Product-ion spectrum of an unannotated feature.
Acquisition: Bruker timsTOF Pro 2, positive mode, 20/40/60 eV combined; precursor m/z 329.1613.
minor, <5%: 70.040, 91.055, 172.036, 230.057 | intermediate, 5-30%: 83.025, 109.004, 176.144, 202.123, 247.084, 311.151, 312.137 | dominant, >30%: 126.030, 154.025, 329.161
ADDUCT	[M+H]+
PRECURSOR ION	C17H21N4O3+
NEUTRAL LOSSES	H3N (ammonia) to 312.137, H2O (water) to 311.151
FORMULA	C17H20N4O3
RDBE	10
SMILES	Nc1c(C(=O)Nc2cccc(C3CCCCC3)c2)[nH]c(=O)[nH]c1=O
